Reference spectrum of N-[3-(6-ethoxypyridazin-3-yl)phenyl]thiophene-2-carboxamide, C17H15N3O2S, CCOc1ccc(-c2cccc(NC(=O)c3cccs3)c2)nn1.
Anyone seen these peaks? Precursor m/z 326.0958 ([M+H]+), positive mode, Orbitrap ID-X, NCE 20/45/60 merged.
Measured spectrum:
| m/z | rel. int. |
|---|---|
| 85.0104 | 4 |
| 110.9899 | 98 |
| 171.0556 | 7 |
| 186.0664 | 3 |
| 205.0049 | 5 |
| 214.0612 | 12 |
| 298.0644 | 28 |
| 326.0954 | 100 |
